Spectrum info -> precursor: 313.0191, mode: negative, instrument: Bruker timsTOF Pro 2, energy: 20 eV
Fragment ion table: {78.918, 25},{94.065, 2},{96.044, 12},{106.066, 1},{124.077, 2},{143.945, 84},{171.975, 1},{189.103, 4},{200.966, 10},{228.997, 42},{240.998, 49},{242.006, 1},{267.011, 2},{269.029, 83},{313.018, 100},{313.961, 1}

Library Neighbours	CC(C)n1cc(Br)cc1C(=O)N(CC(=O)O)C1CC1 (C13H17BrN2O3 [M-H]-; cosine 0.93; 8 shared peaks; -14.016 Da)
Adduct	[M-H]-
Formula	C12H15BrN2O3
Fragments	269.029 C11H14BrN2O-, 240.998 C9H10BrN2O-, 143.945 C4H3BrN-
Name	2-[1-(4-bromo-1-ethyl-1H-pyrrol-2-yl)-N-cyclopropylformamido]acetic acid
Smiles	CCn1cc(Br)cc1C(=O)N(CC(=O)O)C1CC1
